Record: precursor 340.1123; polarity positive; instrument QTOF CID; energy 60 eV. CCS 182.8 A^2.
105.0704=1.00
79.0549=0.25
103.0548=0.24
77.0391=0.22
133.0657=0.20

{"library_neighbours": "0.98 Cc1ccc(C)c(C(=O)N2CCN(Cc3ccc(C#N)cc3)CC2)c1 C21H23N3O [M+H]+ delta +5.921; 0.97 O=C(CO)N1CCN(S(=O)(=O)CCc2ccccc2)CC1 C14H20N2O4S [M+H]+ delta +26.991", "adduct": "[M+H]+", "formula": "C18H17N3O2S", "smiles": "COc1ccc(-c2nsc(NC(=O)c3cc(C)ccc3C)n2)cc1"}
